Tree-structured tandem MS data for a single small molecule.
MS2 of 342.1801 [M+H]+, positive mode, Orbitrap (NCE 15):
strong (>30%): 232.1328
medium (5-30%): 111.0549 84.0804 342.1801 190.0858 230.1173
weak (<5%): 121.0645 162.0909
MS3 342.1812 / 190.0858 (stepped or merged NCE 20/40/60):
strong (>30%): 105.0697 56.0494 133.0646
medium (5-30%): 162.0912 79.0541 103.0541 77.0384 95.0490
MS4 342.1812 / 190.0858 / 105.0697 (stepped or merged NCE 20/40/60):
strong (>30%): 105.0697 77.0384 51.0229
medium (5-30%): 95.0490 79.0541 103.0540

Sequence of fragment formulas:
C19H24N3O3+, minus C8H12N2O gives C11H12NO2+, minus C3H3NO2 gives C8H9+
FORMULA: C19H23N3O3
SMILES: Cc1cnc(OC2CCN(C(=O)C(C)Oc3ccccc3)CC2)nc1
